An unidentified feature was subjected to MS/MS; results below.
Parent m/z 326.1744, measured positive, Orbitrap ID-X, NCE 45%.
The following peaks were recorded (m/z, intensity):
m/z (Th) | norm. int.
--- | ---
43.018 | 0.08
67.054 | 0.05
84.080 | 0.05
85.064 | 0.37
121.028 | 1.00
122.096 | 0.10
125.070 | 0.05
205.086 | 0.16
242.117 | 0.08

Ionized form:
[M+H]+
Neutral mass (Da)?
325.1678
Report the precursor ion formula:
C20H24NO3+
Major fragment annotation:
205.086 C12H13O3+, 121.028 C7H5O2+, 85.064 C5H9O+
Formula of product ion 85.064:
C5H9O+
What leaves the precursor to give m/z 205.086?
C8H11N
Elemental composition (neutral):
C20H23NO3
Index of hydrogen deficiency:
10
Which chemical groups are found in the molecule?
amide, benzene ring
Output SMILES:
Cc1cccc(C)c1NC(=O)c1ccc(OCC2CCCO2)cc1
